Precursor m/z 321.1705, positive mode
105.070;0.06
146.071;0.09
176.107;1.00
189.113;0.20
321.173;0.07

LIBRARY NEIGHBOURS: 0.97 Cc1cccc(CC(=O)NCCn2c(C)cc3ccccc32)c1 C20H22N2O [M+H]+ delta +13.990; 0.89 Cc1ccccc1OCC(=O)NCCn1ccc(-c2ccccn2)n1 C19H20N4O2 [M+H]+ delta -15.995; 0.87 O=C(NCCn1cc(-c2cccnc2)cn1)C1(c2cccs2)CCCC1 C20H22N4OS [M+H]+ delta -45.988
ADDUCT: [M+H]+
CANDIDATE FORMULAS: C19H28S2 (-0.1 ppm), C19H20N4O (-1.5 ppm), C11H22ClFN8 (-2.4 ppm), C14H20F4N4 (+2.5 ppm), C13H25ClF4N2 (-3.2 ppm); 14 CHNOPSFCl formulas within 5 ppm
FORMULA: C19H20N4O
FRAGMENTS: 189.113 C10H13N4+, 176.107 C11H14NO+, 146.071 C8H8N3+
SMILES: Cc1cccc(CC(=O)NCCn2ccc(-c3ccccn3)n2)c1
INSTRUMENT: Orbitrap ID-X
COLLISION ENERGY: 30% (normalized)
